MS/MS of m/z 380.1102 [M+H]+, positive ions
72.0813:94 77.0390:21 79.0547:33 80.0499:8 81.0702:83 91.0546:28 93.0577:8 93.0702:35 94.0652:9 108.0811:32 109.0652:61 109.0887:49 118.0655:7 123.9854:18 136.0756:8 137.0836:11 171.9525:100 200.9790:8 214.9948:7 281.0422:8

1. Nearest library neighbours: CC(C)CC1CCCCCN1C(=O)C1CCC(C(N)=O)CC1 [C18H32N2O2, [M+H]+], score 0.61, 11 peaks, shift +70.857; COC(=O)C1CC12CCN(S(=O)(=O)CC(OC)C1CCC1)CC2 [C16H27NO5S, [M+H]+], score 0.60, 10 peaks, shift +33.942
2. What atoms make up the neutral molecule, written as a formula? C17H21N3O3S2
3. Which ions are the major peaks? 171.9525 C5H2NO2S2+; 109.0887 C7H11N+; 109.0652 C7H9O+; 81.0702 C6H9+; 72.0813 C4H10N+
4. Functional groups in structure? amide; nitrile; sulfonamide; piperidine; thiophene
5. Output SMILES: N(C)(C(=O)C1CC12CCN(S(=O)(=O)c1ccc(C#N)s1)CC2)C1CC1
6. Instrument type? Bruker timsTOF Pro 2
7. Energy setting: 40 eV
8. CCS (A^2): 186.8
